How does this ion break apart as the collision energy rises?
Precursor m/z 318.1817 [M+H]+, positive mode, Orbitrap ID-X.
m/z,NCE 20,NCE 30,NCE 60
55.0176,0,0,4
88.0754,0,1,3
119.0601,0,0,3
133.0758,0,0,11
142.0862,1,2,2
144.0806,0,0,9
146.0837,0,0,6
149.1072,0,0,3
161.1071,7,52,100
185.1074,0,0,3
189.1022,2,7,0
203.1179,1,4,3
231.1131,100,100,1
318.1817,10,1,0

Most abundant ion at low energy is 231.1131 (C13H15N2O2+); at high energy it is 161.1071 (C10H13N2+).
Q: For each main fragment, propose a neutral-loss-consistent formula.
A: 231.1131 C13H15N2O2+; 161.1071 C10H13N2+; 133.0758 C8H9N2+
Q: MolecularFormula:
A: C17H23N3O3
Q: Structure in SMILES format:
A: CC1(C)Nc2ccccc2N(CCC(=O)N2CCOCC2)C1=O
